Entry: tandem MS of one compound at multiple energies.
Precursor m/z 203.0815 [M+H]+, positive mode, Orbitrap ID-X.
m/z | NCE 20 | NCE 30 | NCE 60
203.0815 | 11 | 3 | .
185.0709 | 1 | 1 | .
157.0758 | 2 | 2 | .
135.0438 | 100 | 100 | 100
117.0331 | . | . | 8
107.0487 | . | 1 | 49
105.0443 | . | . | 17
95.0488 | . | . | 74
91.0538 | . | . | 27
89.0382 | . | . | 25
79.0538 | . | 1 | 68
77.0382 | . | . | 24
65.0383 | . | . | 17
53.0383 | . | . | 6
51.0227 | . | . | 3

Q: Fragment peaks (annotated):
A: 135.0438 C8H7O2+, 107.0487 C7H7O+, 95.0488 C6H7O+, 91.0538 C7H7+, 89.0382 C7H5+, 79.0538 C6H7+, 77.0382 C6H5+
Q: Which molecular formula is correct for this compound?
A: C11H10N2O2
Q: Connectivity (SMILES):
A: O=C(O)c1cccc(Cn2cccn2)c1
Q: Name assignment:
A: 3-(1H-pyrazol-1-ylmethyl)benzoic acid
